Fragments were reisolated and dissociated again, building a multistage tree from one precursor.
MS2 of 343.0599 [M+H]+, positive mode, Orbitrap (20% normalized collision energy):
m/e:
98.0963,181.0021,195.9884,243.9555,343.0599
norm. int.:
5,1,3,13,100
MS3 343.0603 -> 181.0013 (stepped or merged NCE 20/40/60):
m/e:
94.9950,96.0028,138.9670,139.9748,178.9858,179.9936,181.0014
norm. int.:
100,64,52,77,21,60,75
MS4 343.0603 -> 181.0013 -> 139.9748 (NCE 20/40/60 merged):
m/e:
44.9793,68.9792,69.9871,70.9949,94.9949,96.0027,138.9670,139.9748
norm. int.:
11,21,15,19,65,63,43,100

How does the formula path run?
C14H19N2O2S3+ -(C6H12NO2S)-> C8H7NS2+ -(C2H3N)-> C6H4S2+
From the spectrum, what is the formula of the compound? C14H18N2O2S3. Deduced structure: Cc1nc(-c2ccc(S(=O)(=O)N3CCC(C)CC3)s2)cs1.
